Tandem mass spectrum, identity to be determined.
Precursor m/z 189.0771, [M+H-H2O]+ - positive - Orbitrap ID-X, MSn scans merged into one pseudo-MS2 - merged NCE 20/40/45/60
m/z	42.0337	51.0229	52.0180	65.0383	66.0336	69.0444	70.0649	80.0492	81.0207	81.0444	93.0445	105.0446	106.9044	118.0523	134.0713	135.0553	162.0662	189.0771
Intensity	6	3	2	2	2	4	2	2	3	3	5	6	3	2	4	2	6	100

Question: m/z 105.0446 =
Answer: C6H5N2+
Question: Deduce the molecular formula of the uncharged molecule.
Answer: C9H10N4O2
Question: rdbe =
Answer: 7
Question: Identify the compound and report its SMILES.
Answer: Cc1nn(C)c(-n2cccn2)c1C(=O)O
